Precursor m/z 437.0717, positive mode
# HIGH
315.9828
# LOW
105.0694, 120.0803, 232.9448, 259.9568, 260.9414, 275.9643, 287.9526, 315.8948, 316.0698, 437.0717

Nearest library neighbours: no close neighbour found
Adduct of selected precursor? [M+H]+
Write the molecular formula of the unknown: C19H21IN2O2
Give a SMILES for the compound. CCOc1cc(CNCCc2ccccc2)cc(I)c1OCC#N
Instrument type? Orbitrap ID-X
Collision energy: NCE 20
